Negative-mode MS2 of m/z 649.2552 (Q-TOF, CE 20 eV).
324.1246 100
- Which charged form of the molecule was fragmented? [2M-H]-
- Empirical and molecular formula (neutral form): C19H19NO4
- formula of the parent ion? C38H37N2O8-
